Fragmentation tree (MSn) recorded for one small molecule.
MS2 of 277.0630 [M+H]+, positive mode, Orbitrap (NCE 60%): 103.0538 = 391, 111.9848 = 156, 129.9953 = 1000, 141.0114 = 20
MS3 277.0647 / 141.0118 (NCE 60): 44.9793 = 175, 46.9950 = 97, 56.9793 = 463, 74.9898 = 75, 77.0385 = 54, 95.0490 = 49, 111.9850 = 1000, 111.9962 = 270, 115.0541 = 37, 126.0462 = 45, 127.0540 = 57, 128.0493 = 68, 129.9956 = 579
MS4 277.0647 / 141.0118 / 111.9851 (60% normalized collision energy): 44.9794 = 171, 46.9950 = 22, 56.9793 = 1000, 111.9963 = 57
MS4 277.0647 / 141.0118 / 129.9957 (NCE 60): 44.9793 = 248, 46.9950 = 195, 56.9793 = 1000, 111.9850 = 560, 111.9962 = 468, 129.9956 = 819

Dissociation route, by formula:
C13H13N2O3S+, minus C8H8O2 gives C5H5N2OS+, minus CH3N gives C4H2NOS+
Q: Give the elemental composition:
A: C13H12N2O3S
Q: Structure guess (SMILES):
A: O=C(NCC(C(=O)O)c1ccccc1)c1cscn1
